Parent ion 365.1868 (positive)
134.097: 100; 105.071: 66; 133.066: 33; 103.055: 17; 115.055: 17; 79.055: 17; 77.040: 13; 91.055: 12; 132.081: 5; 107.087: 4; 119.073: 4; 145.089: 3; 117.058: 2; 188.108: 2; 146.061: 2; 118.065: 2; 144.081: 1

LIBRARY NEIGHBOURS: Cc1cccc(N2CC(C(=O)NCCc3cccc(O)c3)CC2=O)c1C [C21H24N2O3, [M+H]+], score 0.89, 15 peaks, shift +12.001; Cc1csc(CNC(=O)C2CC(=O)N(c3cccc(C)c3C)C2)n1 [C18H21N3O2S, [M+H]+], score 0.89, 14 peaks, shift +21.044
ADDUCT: [M+H]+
CANDIDATE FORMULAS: C16H30Cl2N4O (-0.4 ppm), C13H26FN6O3P (+2.0 ppm), C22H24N2O3 (+2.3 ppm), C18H28F3O2P (+4.5 ppm), C17H33ClN2S2 (+5.9 ppm); 58 CHNOPSFCl formulas within 10 ppm
FORMULA: C22H24N2O3
RDBE: 12
GROUPS: amide, lactam, alcohol, benzene ring
SMILES: Cc1cccc(N2CC(C(=O)NC3c4ccccc4CC3O)CC2=O)c1C
INSTRUMENT: Bruker timsTOF Pro 2
COLLISION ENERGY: 60 eV
CCS: 193.9
